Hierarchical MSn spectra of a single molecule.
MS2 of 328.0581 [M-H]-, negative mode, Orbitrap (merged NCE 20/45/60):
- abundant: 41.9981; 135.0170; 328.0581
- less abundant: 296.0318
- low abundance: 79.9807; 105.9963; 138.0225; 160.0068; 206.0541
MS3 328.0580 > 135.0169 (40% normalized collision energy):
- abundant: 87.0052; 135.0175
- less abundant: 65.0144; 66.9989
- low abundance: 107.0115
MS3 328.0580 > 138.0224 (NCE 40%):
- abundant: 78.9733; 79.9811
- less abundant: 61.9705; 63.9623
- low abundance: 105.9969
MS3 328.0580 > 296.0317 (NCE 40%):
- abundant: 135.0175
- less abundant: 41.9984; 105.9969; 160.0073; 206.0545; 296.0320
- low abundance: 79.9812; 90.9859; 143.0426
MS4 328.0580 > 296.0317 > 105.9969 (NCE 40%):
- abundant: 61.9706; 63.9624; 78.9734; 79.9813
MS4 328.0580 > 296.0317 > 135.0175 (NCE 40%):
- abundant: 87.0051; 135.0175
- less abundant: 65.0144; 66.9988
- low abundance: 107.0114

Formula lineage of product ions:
C10H13F3N3O4S- -(C6H11NO4S)-> C4H2F3N2-
C10H13F3N3O4S- -(C7H5F3N2O)-> C3H8NO3S-
C10H13F3N3O4S- -(CH4O)-> C9H9F3N3O3S- -(C7H5F3N2O)-> C2H4NO2S-
C10H13F3N3O4S- -(CH4O)-> C9H9F3N3O3S- -(C5H7NO3S)-> C4H2F3N2-
Provide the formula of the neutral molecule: C10H14F3N3O4S. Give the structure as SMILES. COCCS(=O)(=O)NC(=O)C(C)n1ccc(C(F)(F)F)n1.
